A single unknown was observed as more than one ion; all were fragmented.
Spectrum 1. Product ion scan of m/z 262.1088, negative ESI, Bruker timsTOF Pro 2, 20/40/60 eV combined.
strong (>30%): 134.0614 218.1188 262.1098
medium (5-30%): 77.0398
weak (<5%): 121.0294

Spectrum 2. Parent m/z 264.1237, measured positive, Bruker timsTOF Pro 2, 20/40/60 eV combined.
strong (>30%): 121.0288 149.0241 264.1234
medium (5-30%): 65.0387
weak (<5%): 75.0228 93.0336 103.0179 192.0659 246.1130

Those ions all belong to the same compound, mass 263.1161 from 262.1088 as [M-H]-; 263.1164 from 264.1237 as [M+H]+.
Question: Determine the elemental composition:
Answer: C14H17NO4
Question: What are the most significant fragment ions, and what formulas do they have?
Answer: from the [M+H]+ precursor, 149.0241 C8H5O3+, 121.0288 C7H5O2+, 93.0336 C6H5O+, 65.0387 C5H5+
Question: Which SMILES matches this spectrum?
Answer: C1CC(CN(C)C(=O)c2cccc(C(=O)O)c2)CO1
